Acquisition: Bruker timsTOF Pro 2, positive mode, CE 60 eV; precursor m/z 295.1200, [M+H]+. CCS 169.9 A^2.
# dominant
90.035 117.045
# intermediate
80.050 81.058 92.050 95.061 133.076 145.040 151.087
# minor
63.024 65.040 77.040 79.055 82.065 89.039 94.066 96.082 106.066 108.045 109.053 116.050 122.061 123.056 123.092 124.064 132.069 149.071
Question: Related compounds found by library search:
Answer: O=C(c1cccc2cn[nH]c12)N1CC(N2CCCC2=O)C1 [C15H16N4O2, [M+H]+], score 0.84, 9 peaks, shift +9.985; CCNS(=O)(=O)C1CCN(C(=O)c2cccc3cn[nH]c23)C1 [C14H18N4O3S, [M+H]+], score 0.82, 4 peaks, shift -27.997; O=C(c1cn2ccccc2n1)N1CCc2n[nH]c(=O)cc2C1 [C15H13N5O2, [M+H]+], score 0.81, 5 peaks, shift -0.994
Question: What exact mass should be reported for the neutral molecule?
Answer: 294.1117
Question: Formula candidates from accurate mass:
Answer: C16H14N4O2 (+3.6 ppm), C11H15ClN8 (+6.5 ppm), C7H17F3N4O5 (-8.1 ppm), C13H20F2O3S (+8.8 ppm); 33 CHNOPSFCl formulas within 10 ppm
Question: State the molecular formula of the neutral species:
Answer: C16H14N4O2
Question: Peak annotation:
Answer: 151.087 C8H11N2O+; 145.040 C8H5N2O+; 117.045 C7H5N2+; 92.050 C6H6N+; 90.035 C6H4N+
Question: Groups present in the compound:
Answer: amide; benzene ring; pyridine; pyrazole
Question: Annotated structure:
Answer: Cc1ccc2c(n1)OCCN2C(=O)c1cccc2cn[nH]c12
Question: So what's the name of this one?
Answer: 7-{6-methyl-1H,2H,3H-pyrido[2,3-b][1,4]oxazine-1-carbonyl}-1H-indazole
